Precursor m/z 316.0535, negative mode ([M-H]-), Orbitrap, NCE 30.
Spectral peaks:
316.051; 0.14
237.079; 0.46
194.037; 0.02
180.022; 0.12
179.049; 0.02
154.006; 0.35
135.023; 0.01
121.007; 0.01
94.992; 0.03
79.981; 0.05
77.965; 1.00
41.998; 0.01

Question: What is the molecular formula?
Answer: C12H16ClN3O3S
Question: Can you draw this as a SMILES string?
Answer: NS(=O)(=O)N1CCCN(C(=O)c2ccc(Cl)cc2)CC1
